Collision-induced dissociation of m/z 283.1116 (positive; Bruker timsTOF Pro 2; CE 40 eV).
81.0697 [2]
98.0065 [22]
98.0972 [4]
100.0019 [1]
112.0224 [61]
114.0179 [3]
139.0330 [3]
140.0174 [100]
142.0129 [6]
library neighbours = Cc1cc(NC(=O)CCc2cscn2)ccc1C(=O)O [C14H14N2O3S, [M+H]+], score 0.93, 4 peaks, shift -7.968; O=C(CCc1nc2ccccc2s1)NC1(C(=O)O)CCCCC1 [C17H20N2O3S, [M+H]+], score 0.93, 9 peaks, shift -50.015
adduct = [M+H]+
formula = C13H18N2O3S
fragments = 140.0174 C6H6NOS+; 112.0224 C5H6NS+; 98.0065 C4H4NS+
smiles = O=C(CCc1nccs1)NC1(C(=O)O)CCCCC1
